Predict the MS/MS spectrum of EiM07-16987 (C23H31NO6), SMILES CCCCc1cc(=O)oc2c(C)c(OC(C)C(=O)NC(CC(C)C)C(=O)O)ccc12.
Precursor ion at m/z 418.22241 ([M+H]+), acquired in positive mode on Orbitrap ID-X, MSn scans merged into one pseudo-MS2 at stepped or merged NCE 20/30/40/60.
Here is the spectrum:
LESS ABUNDANT [5-30%]: 115.05413	203.07026	372.21660	418.22209
ABUNDANT [>30%]: 86.09608	145.06471	233.11704	259.13242
